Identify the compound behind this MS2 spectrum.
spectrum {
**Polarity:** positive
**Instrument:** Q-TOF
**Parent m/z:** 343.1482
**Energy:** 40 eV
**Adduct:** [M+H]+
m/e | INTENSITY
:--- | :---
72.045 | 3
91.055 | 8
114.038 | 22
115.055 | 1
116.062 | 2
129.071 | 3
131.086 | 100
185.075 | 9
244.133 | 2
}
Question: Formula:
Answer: C19H22N2O2S
Question: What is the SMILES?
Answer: C1CCc2ccccc2C1C(=O)N1CCOC(c2nc(C)cs2)C1
